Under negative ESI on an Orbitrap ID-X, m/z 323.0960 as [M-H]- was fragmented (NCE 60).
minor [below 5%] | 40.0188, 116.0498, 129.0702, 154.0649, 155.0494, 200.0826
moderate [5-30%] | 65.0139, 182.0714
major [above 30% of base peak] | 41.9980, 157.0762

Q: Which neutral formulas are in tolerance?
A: C16H18ClFN2O2 (-2.5 ppm), C17H16N4OS (-3.7 ppm), C11H20F4O4S (+4.4 ppm); 33 CHNOPSFCl formulas within 5 ppm
Q: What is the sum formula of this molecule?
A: C17H16N4OS
Q: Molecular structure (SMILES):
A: c1(-c2ccc(C)cc2)cc(C(=O)NN=Cc2sccc2C)[nH]n1
